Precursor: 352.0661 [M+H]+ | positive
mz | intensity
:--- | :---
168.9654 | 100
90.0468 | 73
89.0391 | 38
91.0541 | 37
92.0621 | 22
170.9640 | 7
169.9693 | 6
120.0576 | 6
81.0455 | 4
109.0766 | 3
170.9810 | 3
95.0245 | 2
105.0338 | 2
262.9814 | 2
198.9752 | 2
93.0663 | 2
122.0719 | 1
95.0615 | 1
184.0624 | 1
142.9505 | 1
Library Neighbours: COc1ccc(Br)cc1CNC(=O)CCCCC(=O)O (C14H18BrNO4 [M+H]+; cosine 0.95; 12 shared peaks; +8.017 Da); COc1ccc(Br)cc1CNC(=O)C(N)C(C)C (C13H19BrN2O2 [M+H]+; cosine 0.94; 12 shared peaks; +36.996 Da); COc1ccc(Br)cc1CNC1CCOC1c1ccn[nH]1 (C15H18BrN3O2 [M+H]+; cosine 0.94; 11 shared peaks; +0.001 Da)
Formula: C15H18BrN3O2
Fragments: 168.9654 C7H6Br+; 92.0621 C7H8+; 91.0541 C7H7+; 90.0468 C7H6+; 89.0391 C7H5+
Rdbe: 8
Smiles: C1CC(NCc2cccc(Br)c2OC)C(c2ccn[nH]2)O1
Instrument: Bruker timsTOF Pro 2
Collision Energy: 60 eV
Ccs: 170.9
